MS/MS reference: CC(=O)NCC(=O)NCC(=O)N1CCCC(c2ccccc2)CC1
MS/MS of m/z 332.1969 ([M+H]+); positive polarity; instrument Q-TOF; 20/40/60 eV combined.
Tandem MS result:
major: 233.166; 176.144
moderate: 91.055; 332.198; 314.188
minor: 100.040; 290.187; 117.071; 131.086; 105.070; 98.097
Collision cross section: 178.4
